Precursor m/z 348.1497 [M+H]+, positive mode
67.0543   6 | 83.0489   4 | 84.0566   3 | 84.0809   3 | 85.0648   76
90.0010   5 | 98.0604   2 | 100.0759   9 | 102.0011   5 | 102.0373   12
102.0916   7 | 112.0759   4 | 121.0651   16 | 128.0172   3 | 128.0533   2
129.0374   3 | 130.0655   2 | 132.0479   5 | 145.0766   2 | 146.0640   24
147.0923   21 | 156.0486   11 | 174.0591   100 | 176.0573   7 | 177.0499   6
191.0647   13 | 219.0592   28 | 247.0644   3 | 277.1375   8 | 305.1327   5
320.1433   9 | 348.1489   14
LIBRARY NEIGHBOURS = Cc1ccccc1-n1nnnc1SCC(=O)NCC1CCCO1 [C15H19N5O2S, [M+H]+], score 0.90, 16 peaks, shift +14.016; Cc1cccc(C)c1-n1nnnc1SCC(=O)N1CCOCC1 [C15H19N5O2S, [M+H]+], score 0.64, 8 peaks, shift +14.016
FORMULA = C16H21N5O2S
FRAGMENTS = 174.0591 C7H12NO2S+; 146.0640 C6H12NOS+; 85.0648 C5H9O+
SMILES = Cc1ccc(C)c(-n2nnnc2SCC(=O)NCC2CCCO2)c1
INSTRUMENT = Bruker timsTOF Pro 2
COLLISION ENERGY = 20 eV
CCS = 186.8
